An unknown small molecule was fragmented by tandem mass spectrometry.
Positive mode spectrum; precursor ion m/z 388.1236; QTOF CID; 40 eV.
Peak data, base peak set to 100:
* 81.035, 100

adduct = [M+H]+
neutral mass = 387.1154
precursor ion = C21H18N5OS+
fragments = 81.035 C5H5O+
formula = C21H17N5OS
rdbe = 16
groups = nitrile, thioether, benzene ring, pyridine, furan
smiles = Cc1ccc(CSc2nnc(-c3ccccn3)n2Cc2ccco2)cc1C#N
